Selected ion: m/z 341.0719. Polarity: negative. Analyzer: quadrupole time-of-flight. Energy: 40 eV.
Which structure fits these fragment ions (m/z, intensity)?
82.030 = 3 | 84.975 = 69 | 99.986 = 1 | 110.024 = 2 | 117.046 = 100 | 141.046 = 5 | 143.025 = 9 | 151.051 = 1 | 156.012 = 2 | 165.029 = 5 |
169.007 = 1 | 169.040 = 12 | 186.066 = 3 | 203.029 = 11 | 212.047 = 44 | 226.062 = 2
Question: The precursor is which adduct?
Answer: [M-H]-
Question: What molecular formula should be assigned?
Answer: C16H14N4O3S
Question: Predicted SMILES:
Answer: Cc1cc(C(=O)N2CSCC2C(=O)Nc2ccc(C#N)cc2)on1
